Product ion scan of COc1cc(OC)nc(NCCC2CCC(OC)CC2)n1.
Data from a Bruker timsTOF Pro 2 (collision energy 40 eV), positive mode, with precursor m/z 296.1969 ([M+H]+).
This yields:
168.0774 100
156.0773 19
139.0508 11
100.0399 8
81.0706 8
264.1717 5
67.0552 5
112.0399 5
69.0456 5
109.1019 4
79.0550 3
182.0930 2
124.0513 2
